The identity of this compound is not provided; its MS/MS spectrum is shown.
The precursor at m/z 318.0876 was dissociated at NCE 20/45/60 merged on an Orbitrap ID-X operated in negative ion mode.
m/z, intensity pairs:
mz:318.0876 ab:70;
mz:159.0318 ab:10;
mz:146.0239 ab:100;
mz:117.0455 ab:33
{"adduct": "[M-H]-", "neutral_mass": "319.0957", "fragments": "159.0318 C9H5NO2-; 146.0239 C8H4NO2-; 117.0455 C7H5N2-", "formula": "C18H13N3O3", "smiles": "c1ccc2c(c1)C(=O)N(C(C)C(=O)Nc1ccccc1C#N)C2=O"}
